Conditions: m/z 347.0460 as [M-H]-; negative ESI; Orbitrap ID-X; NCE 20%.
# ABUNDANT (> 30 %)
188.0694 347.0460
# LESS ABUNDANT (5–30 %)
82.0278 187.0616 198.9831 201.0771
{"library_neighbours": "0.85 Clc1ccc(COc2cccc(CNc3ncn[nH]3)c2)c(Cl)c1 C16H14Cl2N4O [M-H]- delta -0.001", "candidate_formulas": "C14H18ClFN2OS2 (-0.1 ppm), C10H19F2N2O3PS2 (-2.9 ppm), C16H14Cl2N4O (-3.4 ppm); 68 CHNOPSFCl formulas within 5 ppm", "formula": "C16H14Cl2N4O", "fragments": "201.0771 C10H9N4O-; 188.0694 C9H8N4O-; 187.0616 C9H7N4O-; 82.0278 C2H2N4-", "smiles": "Clc1cccc(Cl)c1COc1cccc(CNc2ncn[nH]2)c1"}
